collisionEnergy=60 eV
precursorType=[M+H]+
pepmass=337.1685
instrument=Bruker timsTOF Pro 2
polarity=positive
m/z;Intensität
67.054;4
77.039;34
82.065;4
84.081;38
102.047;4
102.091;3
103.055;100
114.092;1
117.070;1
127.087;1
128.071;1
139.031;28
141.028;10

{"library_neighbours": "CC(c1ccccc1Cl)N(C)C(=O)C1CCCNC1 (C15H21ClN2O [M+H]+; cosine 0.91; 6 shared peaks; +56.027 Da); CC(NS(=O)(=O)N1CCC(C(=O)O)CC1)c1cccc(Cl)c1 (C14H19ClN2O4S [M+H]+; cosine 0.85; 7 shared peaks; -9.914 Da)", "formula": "C18H25ClN2O2", "precursor_ion": "C18H26ClN2O2+", "smiles": "CC(NC(=O)N1CCC(OCC2CC2)CC1)c1cccc(Cl)c1"}
